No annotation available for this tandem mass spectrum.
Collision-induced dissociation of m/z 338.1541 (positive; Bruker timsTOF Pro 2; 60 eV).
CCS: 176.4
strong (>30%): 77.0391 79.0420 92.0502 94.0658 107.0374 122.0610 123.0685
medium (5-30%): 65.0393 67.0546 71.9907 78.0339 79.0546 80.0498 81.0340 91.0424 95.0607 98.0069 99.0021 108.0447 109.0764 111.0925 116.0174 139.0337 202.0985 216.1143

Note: [M+H]+ assumed; M = 338.1541 - 1.0073 = 337.1468 Da.
Formula: C16H23N3O3S, +2.4 ppm, RDBE 7 (one of 47 candidates at 10 ppm).
Fragment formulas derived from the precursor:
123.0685 C7H9NO+, loss of C9H15N2O2S
122.0610 C7H8NO+, loss of C9H16N2O2S
107.0374 C6H5NO+, loss of C10H19N2O2S
79.0420 C5H5N+, loss of C11H19N2O3S
77.0391 C6H5+, loss of C10H19N3O3S
Q: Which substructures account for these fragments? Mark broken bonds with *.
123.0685 *Cc1cccc(OC)n1
122.0610 *Cc1cccc(OC)n1
107.0374 *c1cccc(OC)n1
79.0420 *c1cccc(*)n1
Structure: c1ccc(CS(=O)(=O)c2ncc(C(C)C)n2C(C)C)nc1OC (C16H23N3O3S).
